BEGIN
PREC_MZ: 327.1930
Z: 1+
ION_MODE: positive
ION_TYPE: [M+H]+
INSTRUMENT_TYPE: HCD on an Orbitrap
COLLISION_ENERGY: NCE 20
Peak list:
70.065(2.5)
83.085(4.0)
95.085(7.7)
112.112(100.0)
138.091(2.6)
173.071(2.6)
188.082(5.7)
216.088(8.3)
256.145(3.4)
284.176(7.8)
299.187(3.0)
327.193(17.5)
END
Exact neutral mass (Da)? 326.1855. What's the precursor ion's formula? C17H23N6O+. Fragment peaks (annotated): 216.088 C10H10N5O+; 112.112 C7H14N+; 95.085 C7H11+. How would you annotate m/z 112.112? C7H14N+. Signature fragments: 70.065 = pyrrolinium (proline/pyrrolidine immonium). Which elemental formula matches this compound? C17H22N6O. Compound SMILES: CCn1nnnc1-c1cccc(NC(=O)N2CCC(C3CC3)C2)c1.
